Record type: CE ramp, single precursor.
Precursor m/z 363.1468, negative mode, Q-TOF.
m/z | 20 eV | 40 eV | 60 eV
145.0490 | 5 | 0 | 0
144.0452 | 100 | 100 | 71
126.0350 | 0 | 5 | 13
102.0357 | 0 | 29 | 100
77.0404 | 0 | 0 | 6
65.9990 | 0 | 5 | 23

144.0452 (C9H6NO-) is most intense at low collision energy but is overtaken by 102.0357 (C7H4N-) at high collision energy.
Question: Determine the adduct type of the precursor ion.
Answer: [M-H]-
Question: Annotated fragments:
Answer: 144.0452 C9H6NO-; 126.0350 C9H4N-; 102.0357 C7H4N-; 65.9990 C3NO-
Question: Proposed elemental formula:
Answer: C20H20N4O3
Question: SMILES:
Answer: O=C(NCc1cc(-c2ccccc2)on1)c1ccc(N2CCOCC2)nc1
